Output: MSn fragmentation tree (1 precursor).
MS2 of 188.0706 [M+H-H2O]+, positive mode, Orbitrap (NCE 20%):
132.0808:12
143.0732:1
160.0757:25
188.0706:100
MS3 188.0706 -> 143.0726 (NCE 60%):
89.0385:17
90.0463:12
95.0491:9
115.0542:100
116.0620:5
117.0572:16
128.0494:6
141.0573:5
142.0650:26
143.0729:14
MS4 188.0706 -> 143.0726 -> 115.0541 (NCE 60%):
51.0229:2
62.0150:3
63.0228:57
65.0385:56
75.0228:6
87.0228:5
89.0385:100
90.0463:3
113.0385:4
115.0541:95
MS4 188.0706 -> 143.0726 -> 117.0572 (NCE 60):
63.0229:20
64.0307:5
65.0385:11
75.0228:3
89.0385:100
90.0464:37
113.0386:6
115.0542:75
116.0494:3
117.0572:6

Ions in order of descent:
C11H10NO2+ -(CHO2)-> C10H9N+ -(CH2N)-> C9H7+
C11H10NO2+ -(CHO2)-> C10H9N+ -(C2H2)-> C8H7N+
1. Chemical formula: C11H11NO3
2. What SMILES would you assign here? O=C(O)Cn1cc(CO)c2ccccc21
